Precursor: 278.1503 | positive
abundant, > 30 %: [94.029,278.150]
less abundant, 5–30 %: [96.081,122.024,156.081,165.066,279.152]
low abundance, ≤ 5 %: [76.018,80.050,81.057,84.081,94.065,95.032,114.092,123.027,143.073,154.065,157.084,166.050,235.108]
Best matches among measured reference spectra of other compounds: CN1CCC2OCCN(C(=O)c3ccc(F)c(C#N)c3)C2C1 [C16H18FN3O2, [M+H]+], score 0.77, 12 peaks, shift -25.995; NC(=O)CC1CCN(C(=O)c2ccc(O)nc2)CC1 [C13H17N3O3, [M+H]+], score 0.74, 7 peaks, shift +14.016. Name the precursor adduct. [M+H]+. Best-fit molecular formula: C14H19N3O3. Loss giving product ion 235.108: C2H5N. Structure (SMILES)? CN1CCC2OCCN(C(=O)c3cncc(O)c3)C2C1. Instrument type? Bruker timsTOF Pro 2. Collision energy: stepped 20/40/60 eV. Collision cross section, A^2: 170.7.
